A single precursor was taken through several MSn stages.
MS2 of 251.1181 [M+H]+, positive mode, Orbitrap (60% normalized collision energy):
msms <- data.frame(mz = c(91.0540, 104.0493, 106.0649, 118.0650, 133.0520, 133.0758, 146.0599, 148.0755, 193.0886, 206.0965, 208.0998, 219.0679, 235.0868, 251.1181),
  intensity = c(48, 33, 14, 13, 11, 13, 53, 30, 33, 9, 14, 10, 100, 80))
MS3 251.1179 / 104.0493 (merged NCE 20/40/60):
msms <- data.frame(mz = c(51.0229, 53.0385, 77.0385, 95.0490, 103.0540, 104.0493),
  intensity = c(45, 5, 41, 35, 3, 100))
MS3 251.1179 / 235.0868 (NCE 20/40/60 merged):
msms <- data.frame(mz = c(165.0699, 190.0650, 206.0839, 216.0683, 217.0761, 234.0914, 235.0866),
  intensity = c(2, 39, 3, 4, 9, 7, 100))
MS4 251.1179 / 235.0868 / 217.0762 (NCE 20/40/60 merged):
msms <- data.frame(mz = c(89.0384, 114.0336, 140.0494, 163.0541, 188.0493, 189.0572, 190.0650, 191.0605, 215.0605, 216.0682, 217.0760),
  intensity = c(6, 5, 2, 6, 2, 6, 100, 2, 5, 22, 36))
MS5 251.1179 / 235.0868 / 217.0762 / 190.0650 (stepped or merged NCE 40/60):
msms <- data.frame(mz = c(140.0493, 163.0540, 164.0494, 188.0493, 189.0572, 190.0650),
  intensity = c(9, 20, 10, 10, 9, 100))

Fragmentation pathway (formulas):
C16H15N2O+, minus CH4 gives C15H11N2O+, minus H2O gives C15H9N2+, minus CHN gives C14H8N+
{"formula": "C16H14N2O", "class": "Organoheterocyclic compounds / Diazanaphthalenes", "smiles": "Cn1c(Cc2ccccc2)nc(=O)c2ccccc21", "name": "Arborine", "main_family": "Rutaceae"}
